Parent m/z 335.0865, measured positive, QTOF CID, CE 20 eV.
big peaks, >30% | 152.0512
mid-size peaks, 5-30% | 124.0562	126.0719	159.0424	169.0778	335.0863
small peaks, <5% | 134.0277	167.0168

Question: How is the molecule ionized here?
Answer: [M+H]+
Question: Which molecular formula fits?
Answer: C16H15FN2O3S
Question: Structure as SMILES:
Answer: CN(C(=O)NC1CS(=O)(=O)c2ccccc21)c1ccc(F)cc1
